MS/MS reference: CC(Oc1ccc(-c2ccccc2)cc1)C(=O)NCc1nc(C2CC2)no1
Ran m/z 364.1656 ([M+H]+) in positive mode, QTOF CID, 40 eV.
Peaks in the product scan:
(153.071,100)[C12H9+] (197.097,99)[C14H13O+] (169.102,92)[C13H13+]
(179.086,51)[C14H11+] (170.073,35) (152.063,23)[C12H8+]
(182.073,22) (141.070,20)[C11H9+] (181.072,14)
(167.086,10)[C13H11+] (178.078,7)[C14H10+] (111.056,5)[C5H7N2O+]
(91.055,4)[C7H7+] (151.055,4)[C12H7+] (166.097,4)[C8H12N3O+]
(129.070,4) (124.051,3)[C5H6N3O+] (138.067,3)[C6H8N3O+]
(169.065,3)[C12H9O+] (195.081,3)[C14H11O+]
Collision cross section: 186.5
